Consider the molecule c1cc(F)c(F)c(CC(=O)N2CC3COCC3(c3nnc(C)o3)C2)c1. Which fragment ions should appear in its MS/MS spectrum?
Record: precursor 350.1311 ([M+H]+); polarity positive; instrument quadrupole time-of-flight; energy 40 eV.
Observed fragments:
strong (>30%): 127.0360 196.1090
medium (5-30%): 137.0720 149.0710 153.0666 154.0985 165.0667
weak (<5%): 85.0404 167.0816 178.0993
CCS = 170.7
